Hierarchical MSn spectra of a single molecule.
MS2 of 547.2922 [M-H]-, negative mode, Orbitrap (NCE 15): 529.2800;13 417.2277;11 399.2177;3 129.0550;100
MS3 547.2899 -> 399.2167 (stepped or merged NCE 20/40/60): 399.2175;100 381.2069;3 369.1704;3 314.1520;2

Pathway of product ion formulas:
C30H43O9- -(C6H12O4)-> C24H31O5-
FORMULA: C30H44O9
NP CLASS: Terpenoids; Triterpenoids; Lanostane, Tirucallane and Euphane triterpenoids
SMILES: CC(CC(=O)CC(C)(O)C1CC(=O)C2(C)C3=C(C(=O)C(O)C12C)C1(C)CCC(O)C(C)(C)C1CC3O)C(=O)O
NAME: 20-Hydroxylganoderic acid G
